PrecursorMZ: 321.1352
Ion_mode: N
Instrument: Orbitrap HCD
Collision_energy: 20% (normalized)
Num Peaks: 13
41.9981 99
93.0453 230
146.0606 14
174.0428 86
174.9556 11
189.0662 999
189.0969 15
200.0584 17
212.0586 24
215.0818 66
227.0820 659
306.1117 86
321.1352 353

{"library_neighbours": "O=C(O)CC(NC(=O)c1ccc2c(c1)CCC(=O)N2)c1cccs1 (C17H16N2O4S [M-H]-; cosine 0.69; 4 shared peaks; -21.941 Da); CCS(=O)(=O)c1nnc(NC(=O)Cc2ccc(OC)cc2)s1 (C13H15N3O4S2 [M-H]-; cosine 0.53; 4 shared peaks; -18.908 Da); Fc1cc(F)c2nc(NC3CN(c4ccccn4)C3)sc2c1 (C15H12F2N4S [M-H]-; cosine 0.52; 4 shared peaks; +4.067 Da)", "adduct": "[M-H]-", "formula": "C18H18N4O2", "precursor_ion": "C18H17N4O2-", "fragments": "227.0820 C13H11N2O2-, 189.0662 C10H9N2O2-, 93.0453 C5H5N2-", "smiles": "COc1ccc2cc(C(=O)NC3CN(c4ccccn4)C3)[nH]c2c1"}
